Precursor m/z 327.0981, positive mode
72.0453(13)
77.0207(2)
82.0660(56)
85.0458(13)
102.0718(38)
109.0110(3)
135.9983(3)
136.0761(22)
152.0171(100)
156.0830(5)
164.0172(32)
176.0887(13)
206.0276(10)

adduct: [M+H]+
formula: C15H16F2N2O2S
precursor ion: C15H17F2N2O2S+
fragments: 176.0887 C8H12F2NO+, 136.0761 C8H10NO+, 102.0718 C5H9FN+, 82.0660 C5H8N+, 72.0453 C3H6NO+
groups: amide; benzene ring
smiles: CC1(NC(=O)CCn2sc3ccccc3c2=O)CC(F)(F)C1
instrument: Bruker timsTOF Pro 2
collision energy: 40 eV
ccs: 173.7
